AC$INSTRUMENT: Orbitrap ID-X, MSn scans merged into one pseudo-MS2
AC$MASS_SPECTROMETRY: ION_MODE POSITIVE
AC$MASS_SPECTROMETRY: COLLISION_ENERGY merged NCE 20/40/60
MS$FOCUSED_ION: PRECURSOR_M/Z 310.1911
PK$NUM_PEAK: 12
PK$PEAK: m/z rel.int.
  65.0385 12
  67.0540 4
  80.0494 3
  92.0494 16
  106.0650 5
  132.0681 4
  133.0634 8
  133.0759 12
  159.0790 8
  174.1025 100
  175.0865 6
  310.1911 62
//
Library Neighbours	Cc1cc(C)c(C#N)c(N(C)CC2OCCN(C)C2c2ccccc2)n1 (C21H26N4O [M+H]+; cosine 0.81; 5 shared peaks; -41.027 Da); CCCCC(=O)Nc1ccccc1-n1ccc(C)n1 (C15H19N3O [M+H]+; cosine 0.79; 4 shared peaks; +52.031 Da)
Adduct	[M+H]+
Formula	C19H23N3O
Precursor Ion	C19H24N3O+
Class	Benzodiazines
Groups	amide; benzene ring
Smiles	Cc1nc2ccc(NC(=O)CC3CC4CCC3C4)cc2nc1C
Name	2-bicyclo[2.2.1]hept-2-yl-N-(2,3-dimethylquinoxalin-6-yl)acetamide
